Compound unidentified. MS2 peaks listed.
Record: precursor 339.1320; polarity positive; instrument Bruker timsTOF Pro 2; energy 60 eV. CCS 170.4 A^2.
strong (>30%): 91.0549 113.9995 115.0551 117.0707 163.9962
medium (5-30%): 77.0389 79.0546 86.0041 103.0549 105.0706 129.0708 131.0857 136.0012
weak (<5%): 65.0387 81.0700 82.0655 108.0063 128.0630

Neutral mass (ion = [M+H]+): 339.1320 - 1.0073 = 338.1247 Da.
Mass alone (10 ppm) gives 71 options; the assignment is C17H17F3N2O2, error +1.5 ppm, RDBE 9.
Fragment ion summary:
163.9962 C5HF3NO2+, loss of C12H17N
136.0012 C4HF3NO+, loss of C13H17NO
131.0857 C10H11+, loss of C7H7F3N2O2
79.0546 C6H7+, loss of C11H11F3N2O2
77.0389 C6H5+, loss of C11H13F3N2O2; phenyl
Proposed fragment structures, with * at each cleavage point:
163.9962 *C(=O)c1ncoc1C(F)(F)F
136.0012 *c1ncoc1C(F)(F)F
79.0546 *c1ccccc1
77.0389 *c1ccccc1
Which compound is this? 4-phenyl-1-[5-(trifluoromethyl)-1,3-oxazole-4-carbonyl]azepane, C17H17F3N2O2, SMILES O=C(c1ncoc1C(F)(F)F)N1CCCC(c2ccccc2)CC1.
